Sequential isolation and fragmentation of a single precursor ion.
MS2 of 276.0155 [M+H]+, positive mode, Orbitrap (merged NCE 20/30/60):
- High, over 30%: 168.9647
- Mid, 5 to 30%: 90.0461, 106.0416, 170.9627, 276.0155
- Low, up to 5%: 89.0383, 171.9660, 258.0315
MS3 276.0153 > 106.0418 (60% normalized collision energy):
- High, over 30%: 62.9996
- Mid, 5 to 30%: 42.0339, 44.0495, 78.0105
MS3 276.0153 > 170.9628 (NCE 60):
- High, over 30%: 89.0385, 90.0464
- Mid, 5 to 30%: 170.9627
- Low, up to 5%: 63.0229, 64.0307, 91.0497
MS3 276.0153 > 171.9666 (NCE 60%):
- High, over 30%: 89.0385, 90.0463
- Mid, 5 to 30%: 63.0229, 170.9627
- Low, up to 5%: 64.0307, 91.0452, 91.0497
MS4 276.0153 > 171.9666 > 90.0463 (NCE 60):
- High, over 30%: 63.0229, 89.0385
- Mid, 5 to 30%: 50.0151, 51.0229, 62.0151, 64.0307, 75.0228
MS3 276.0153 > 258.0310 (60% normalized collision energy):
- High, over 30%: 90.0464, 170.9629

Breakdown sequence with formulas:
C11H16BrClN+ -(C7H7Br)-> C4H9ClN+
Formula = C11H15BrClN
Class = Benzenoids > Benzene and substituted derivatives > Phenylmethylamines
Smiles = CCN(CCCl)Cc1ccccc1Br
Name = DSP 4
